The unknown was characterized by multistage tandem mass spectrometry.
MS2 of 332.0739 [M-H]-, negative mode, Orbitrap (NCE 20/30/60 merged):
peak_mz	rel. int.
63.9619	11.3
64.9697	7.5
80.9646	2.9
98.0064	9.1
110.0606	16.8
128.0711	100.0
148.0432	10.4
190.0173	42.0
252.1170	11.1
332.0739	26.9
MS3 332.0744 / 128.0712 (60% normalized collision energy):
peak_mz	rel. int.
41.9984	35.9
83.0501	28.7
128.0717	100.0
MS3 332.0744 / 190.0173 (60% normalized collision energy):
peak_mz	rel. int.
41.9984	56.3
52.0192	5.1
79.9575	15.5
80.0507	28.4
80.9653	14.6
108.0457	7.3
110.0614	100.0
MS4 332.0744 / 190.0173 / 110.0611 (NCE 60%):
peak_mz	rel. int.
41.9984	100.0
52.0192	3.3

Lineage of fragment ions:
C12H18N3O4S2-, minus C6H8N2O2S2 gives C6H10NO2-
C12H18N3O4S2-, minus C6H10N2S gives C6H8NO4S-, minus O3S gives C6H8NO-
- Formula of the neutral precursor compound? C12H19N3O4S2
- What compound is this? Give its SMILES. Cc1csc(C(C)NS(=O)(=O)N2CCCC(C(=O)O)C2)n1
